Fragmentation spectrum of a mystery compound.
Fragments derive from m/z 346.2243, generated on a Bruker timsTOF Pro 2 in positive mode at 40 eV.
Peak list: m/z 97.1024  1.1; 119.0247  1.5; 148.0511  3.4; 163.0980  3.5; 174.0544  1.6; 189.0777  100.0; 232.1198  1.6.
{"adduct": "[M+H]+", "neutral_mass": "345.2165", "precursor_ion": "C18H28N5O2+", "fragments": "189.0777 C9H9N4O+; 163.0980 C8H11N4+", "formula": "C18H27N5O2", "rdbe": "8", "smiles": "Cc1nn(C)c2ncc(NC(=O)NCCOC3CCCCC3C)cc12"}
